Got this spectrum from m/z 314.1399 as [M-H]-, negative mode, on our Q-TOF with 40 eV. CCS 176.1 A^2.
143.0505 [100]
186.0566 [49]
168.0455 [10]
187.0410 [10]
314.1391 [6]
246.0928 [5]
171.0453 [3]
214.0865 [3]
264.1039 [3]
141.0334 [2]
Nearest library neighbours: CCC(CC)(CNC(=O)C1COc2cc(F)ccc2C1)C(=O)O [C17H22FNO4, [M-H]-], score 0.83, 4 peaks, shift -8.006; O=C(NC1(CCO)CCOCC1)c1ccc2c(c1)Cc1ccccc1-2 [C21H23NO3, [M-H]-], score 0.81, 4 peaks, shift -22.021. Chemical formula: C18H21NO4. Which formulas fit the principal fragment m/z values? 186.0566 C11H8NO2-, 168.0455 C11H6NO-, 143.0505 C10H7O-. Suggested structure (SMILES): c1(O)cc2ccccc2cc1C(=O)N1CCC(O)(COC)CC1. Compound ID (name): 1-(3-hydroxynaphthalene-2-carbonyl)-4-(methoxymethyl)piperidin-4-ol.
